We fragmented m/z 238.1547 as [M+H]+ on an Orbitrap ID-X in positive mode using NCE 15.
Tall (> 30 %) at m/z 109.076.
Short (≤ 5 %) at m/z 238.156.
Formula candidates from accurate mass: C12H19N3O2 (-1.3 ppm), C7H20ClN7 (+2.3 ppm). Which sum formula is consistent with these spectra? C12H19N3O2. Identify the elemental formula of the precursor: C12H20N3O2+. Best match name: 1-[(1,5-dimethyl-1H-pyrazol-4-yl)methyl]piperidine-3-carboxylic acid. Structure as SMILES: Cc1c(CN2CCCC(C(=O)O)C2)cnn1C.
